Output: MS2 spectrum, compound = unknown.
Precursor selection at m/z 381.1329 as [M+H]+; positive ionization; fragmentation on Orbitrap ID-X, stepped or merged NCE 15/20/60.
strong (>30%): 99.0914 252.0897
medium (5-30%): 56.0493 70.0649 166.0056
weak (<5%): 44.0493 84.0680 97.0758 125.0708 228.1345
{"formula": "C17H21ClN4O4", "groups": "ester, tertiary amine, urea, benzene ring, piperazine, aryl chloride", "smiles": "C(NC(=O)N1CCN(Cc2nc3ccc(Cl)cc3o2)CC1)C(=O)OCC", "name": "ETHYL 2-({4-[(6-CHLORO-1,3-BENZOXAZOL-2-YL)METHYL]PIPERAZINE-1-CARBONYL}AMINO)ACETATE"}
